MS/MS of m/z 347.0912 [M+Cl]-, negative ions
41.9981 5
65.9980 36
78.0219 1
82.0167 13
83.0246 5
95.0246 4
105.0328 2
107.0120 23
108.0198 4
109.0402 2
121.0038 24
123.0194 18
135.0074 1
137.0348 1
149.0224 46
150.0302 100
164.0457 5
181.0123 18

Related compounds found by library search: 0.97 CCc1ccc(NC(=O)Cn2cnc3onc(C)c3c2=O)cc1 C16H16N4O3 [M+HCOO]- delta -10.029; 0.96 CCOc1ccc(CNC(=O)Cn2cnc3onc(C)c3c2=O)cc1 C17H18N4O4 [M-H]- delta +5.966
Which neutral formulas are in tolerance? C16H24O2S2 (+0.1 ppm), C16H16N4O3 (-1.4 ppm), C11H25ClN4S2 (+2.8 ppm); 22 CHNOPSFCl formulas within 5 ppm
Anyone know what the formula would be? C16H16N4O3
Assign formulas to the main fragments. 164.0457 C7H6N3O2-; 150.0302 C6H4N3O2-; 121.0038 C5HN2O2-; 108.0198 C4H2N3O-; 41.9981 CNO-
Identify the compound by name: N-(2,6-DIMETHYLPHENYL)-2-{3-METHYL-4-OXO-4H,5H-[1,2]OXAZOLO[5,4-D]PYRIMIDIN-5-YL}ACETAMIDE
2D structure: c1(NC(=O)Cn2cnc3onc(C)c3c2=O)c(C)cccc1C
MS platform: Orbitrap ID-X
Collision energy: NCE 60
